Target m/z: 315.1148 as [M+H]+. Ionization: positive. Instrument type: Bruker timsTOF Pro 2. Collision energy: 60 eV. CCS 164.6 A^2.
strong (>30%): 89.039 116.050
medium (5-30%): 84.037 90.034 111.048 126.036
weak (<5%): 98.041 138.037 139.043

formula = C17H15FN2O3
smiles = COCC(=O)Nc1ccc(OCc2cccc(C#N)c2)c(F)c1
